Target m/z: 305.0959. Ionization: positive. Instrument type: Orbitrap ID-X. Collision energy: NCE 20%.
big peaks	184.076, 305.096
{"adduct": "[M+H]+", "neutral_mass": "304.0882", "candidate_formulas": "C10H19F2O6P (-0.4 ppm), C15H16N2O3S (+1.5 ppm), C12H17FN2O4S (-2.2 ppm); 31 CHNOPSFCl formulas within 5 ppm", "formula": "C15H16N2O3S", "fragments": "184.076 C12H10NO+", "smiles": "O=S(=O)(NCc1cccnc1Oc1ccccc1)C1CC1", "name": "N-[(2-PHENOXYPYRIDIN-3-YL)METHYL]CYCLOPROPANESULFONAMIDE"}
